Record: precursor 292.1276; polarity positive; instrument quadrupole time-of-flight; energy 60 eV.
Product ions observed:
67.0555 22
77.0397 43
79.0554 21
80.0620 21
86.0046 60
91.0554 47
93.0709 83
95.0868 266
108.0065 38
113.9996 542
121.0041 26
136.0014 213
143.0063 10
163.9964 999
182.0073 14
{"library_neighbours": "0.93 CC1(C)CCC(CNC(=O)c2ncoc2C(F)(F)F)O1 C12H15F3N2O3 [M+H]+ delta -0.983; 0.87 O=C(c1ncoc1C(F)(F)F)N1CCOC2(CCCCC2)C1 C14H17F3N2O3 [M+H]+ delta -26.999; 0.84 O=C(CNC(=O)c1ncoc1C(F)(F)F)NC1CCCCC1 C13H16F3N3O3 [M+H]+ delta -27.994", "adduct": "[M+H]+", "candidate_formulas": "C12H16F3N3O2 (+3.0 ppm), C11H21ClF3NO2 (-3.3 ppm), C14H17N3O4 (-5.4 ppm), C11H18FN3O5 (-9.4 ppm); 22 CHNOPSFCl formulas within 10 ppm", "formula": "C12H16F3N3O2", "fragments": "163.9964 C5HF3NO2+, 136.0014 C4HF3NO+, 95.0868 C7H11+", "smiles": "NC1(CNC(=O)c2ncoc2C(F)(F)F)CCCCC1"}
